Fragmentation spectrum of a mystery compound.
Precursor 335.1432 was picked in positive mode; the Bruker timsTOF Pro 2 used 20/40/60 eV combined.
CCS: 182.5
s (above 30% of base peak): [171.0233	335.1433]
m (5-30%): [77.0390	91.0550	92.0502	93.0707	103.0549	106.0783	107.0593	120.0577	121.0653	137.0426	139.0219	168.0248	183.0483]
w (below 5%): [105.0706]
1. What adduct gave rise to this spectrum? [M+H]+
2. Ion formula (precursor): C17H23N2O3S+
3. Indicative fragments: 91.0550 = benzyl/tropylium, 77.0390 = phenyl
4. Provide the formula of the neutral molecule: C17H22N2O3S
5. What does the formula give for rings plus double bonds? 8
6. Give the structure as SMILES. CCOc1ccc(C(C)C)cc1S(=O)(=O)NCc1ccccn1
